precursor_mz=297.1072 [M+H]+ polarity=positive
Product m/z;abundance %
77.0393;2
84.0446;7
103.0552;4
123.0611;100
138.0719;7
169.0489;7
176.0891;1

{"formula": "C14H17FN2O2S", "rdbe": "7", "smiles": "CSCc1cc(F)ccc1CNC(=O)C1CCC(=O)N1", "name": "(2R)-N-({4-fluoro-2-[(methylsulfanyl)methyl]phenyl}methyl)-5-oxopyrrolidine-2-carboxamide", "instrument": "Bruker timsTOF Pro 2", "collision_energy": "40 eV", "ccs": "168.4"}
